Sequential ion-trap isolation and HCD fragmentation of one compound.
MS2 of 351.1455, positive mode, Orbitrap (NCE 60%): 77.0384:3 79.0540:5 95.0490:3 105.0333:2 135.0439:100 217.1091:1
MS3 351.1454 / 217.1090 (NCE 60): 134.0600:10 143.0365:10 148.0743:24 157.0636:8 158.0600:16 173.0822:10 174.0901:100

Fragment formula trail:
C19H19N4O3+, minus C8H6O2 gives C11H13N4O+
ADDUCT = [M+H]+
FORMULA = C19H18N4O3
CLASS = Organoheterocyclic compounds > Diazines > Pyrimidines and pyrimidine derivatives
SMILES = COc1cccc(-c2cc(NCc3ccc4c(c3)OCO4)nc(N)n2)c1
